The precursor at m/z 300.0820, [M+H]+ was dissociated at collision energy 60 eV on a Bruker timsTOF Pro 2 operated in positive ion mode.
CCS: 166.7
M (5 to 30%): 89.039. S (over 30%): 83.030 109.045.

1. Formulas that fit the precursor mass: C14H18ClNO2S (+0.2 ppm), C12H14FN3O3S (+2.5 ppm), C7H15ClFN7OS (+5.3 ppm), C13H15FNO4P (+8.2 ppm); 46 CHNOPSFCl formulas within 10 ppm
2. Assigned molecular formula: C12H14FN3O3S
3. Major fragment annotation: 109.045 C7H6F+, 89.039 C7H5+
4. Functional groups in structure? sulfonamide, benzene ring, aryl fluoride
5. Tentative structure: Cc1ccc(S(=O)(=O)Nc2nnc(C(C)C)o2)cc1F
